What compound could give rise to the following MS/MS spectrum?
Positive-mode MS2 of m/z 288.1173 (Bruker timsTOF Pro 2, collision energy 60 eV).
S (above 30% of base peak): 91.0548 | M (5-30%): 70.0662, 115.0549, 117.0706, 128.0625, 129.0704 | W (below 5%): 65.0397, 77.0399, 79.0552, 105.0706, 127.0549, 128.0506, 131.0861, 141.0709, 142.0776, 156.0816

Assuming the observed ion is [M+H]+, M is 288.1173 - 1.0073 = 287.1100 Da.
With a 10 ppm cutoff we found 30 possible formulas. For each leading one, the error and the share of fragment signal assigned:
C10H12F3N7 -2.1 ppm, 100%
C15H17N3OS +2.8 ppm, 100%
C20H14FN -3.5 ppm, 100%
C7H13F4N7O -6.1 ppm, 100%
C15H17N3OS and C10H12F3N7 explain the fragments about equally well. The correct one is C15H17N3OS (+2.8 ppm, RDBE 9).
Going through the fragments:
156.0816 C11H10N+, loss of C4H8N2OS
129.0704 C10H9+, loss of C5H9N3OS
128.0625 C10H8+, loss of C5H10N3OS
117.0706 C9H9+, loss of C6H9N3OS
115.0549 C9H7+, loss of C6H11N3OS
91.0548 C7H7+, loss of C8H11N3OS; benzyl/tropylium
70.0662 C4H8N+, loss of C11H10N2OS; pyrrolinium (proline/pyrrolidine immonium)
Pretty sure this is O=C(c1cnns1)N1CCCC1CCc1ccccc1 - formula checks out as C15H17N3OS.
